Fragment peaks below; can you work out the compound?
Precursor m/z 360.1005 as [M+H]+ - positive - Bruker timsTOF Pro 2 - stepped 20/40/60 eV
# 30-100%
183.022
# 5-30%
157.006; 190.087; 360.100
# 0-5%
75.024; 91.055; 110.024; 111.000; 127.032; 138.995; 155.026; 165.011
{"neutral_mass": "359.0924", "precursor_ion": "C19H19ClNO4+", "fragments": "190.087 C11H12NO2+; 183.022 C9H8ClO2+; 157.006 C7H6ClO2+; 155.026 C8H8ClO+; 111.000 C6H4Cl+; 91.055 C7H7+", "diagnostic_ions": "91.055 = benzyl/tropylium", "formula": "C19H18ClNO4", "rdbe": "11", "groups": "imide; benzene ring; aryl chloride", "smiles": "O=C1C2C3C=CC(CC3)C2C(=O)N1Cc1cc2c(cc1Cl)OCCO2"}
